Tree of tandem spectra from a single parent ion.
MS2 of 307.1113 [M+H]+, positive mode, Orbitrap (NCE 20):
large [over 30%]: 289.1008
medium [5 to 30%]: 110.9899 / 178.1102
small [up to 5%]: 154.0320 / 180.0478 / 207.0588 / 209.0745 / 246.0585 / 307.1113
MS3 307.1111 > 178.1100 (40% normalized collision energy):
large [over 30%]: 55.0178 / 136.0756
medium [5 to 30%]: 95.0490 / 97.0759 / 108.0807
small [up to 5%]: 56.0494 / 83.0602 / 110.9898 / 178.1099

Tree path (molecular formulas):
C15H19N2O3S+ -(C5H5O2S)-> C10H14N2O+
{"formula": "C15H18N2O3S", "smiles": "O=C(c1cccs1)N1CCN(CC(O)c2ccco2)CC1"}
